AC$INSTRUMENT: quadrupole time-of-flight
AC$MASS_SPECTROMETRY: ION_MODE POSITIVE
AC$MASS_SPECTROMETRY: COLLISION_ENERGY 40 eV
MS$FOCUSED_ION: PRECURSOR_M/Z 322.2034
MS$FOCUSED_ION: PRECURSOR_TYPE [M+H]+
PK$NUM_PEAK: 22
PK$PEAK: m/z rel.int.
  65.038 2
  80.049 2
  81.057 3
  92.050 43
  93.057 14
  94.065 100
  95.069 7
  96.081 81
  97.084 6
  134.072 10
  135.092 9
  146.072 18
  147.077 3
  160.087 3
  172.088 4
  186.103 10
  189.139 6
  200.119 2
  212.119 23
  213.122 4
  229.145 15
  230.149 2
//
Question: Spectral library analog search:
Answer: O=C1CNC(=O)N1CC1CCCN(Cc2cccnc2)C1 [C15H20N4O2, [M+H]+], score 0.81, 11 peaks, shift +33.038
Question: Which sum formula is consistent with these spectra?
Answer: C19H23N5
Question: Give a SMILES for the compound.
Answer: N#Cc1c(C)ccnc1NCC1CCCN(Cc2cccnc2)C1
Question: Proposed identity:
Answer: 4-methyl-2-[({1-[(pyridin-3-yl)methyl]piperidin-3-yl}methyl)amino]pyridine-3-carbonitrile
